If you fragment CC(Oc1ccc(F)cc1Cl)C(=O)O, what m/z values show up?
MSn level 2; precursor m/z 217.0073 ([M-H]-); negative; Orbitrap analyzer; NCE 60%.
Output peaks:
71.013,3[C3H3O2-]  89.003,50[C6HO-]  109.009,82[C6H2FO-]  144.985,100
